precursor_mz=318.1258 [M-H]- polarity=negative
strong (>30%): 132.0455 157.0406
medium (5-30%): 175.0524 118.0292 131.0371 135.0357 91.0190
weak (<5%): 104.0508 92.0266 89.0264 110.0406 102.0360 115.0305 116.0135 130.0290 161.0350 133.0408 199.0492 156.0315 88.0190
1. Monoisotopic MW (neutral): 319.1332
2. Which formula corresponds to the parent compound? C16H18FN3O3
3. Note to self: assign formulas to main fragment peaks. 157.0406 C9H5N2O-, 135.0357 C7H4FN2-, 132.0455 C8H6NO-, 131.0371 C8H5NO-, 118.0292 C7H4NO-
4. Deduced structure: C1C(=O)N(C2CC2)CC1NC(=O)c1ccc(NC(C)=O)c(F)c1
5. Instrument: Bruker timsTOF Pro 2
6. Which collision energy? 60 eV
7. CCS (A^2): 183.7
